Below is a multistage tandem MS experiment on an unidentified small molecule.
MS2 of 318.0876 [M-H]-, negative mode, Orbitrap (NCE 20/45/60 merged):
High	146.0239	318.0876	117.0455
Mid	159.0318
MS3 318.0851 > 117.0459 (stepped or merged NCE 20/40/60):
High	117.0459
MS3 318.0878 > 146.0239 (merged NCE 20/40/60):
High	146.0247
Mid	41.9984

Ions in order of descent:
C18H12N3O3- -(C11H7NO3)-> C7H5N2-
C18H12N3O3- -(C10H8N2O)-> C8H4NO2-
What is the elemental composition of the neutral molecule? C18H13N3O3
SMILES: c1(NC(=O)C(C)N2C(=O)c3ccccc3C2=O)ccccc1C#N
